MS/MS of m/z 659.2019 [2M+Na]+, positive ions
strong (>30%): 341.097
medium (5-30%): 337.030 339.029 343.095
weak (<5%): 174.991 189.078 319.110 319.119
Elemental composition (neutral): C13H22N2O3S2
Instrument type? Bruker timsTOF Pro 2
CE: 20/40/60 eV combined
CCS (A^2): 245.4
